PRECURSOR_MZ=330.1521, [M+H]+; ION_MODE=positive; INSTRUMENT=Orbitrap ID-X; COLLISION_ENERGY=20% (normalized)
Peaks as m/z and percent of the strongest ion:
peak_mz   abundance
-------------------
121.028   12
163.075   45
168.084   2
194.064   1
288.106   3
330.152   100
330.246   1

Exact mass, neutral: 329.1449
What's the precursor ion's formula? C19H24NO2S+
Which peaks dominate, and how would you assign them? 163.075 C10H11O2+; 121.028 C7H5O2+
Looking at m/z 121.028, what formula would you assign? C7H5O2+
Which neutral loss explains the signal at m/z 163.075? C9H13NS
Top-ranked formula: C19H23NO2S
What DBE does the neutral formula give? 9
Does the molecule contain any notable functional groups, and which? amide, benzene ring, piperidine, thiophene
Annotated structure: CC(C)Oc1ccc(C(=O)N2CCC(c3ccsc3)CC2)cc1
